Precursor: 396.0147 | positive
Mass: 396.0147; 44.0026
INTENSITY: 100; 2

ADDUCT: [M+H]+
NEUTRAL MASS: 395.0081
FORMULA: C16H12BrF2N3O2
PRECURSOR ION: C16H13BrF2N3O2+
RDBE: 11
SMILES: COC(=O)c1cc2c(ncn2C)c(F)c1Nc1ccc(Br)cc1F
INSTRUMENT: Orbitrap ID-X
COLLISION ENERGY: NCE 20%
